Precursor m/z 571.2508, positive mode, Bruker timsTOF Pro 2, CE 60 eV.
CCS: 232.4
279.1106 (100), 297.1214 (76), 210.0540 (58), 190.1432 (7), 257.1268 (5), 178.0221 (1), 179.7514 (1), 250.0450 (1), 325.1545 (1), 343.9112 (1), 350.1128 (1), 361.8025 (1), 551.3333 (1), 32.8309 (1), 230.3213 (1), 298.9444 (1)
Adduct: [2M+Na]+
Neutral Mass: 274.1317
Formula: C15H18N2O3
Fragments: 297.1214 C15H18N2NaO3+, 279.1106 C15H16N2NaO2+, 210.0540 C13H8NO2+
Smiles: Cc1ccc2cccc(C(=O)NC(C)(CO)CO)c2n1
